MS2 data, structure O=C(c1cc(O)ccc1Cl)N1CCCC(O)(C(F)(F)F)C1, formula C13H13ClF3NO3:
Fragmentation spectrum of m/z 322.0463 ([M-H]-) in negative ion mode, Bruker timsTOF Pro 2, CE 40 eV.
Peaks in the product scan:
mass	rel_int	Ion
68.996	0.16	CF3-
146.025	0.25	C8H4NO2-
154.990	0.12	C7H4ClO2-
159.032	0.06	C9H5NO2-
160.040	0.61	C9H6NO2-
160.077	0.03	C10H10NO-
172.040	0.03	C10H6NO2-
175.028	0.05	C9H5NO3-
186.056	0.03	C11H8NO2-
187.065	0.06
188.035	0.38	C10H6NO3-
188.071	0.33	C11H10NO2-
198.055	0.03	C12H8NO2-
215.058	0.12
216.067	1.00	C12H10NO3-
252.044	0.49	C12H11ClNO3-
CCS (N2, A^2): 163.8
